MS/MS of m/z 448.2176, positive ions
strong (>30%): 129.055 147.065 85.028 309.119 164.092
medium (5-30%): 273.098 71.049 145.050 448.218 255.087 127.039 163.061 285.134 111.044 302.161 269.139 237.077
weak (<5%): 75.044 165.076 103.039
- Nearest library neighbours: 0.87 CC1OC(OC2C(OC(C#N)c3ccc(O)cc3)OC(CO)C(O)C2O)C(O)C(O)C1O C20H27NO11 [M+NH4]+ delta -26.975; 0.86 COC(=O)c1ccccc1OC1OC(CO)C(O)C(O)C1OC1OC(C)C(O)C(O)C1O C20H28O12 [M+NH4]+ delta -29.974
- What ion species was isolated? [M+NH4]+
- Monoisotopic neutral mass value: 430.1839
- What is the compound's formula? C20H30O10
- Note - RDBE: 6
- Top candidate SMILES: CC1OC(OCC2OC(OCCc3ccccc3)C(O)C(O)C2O)C(O)C(O)C1O
- What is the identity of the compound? 2-Phenylethyl D-rutinoside
- Source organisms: Atractylodes lancea, Atractylodes japonica
- Instrument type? Orbitrap ID-X
- CE: NCE 15
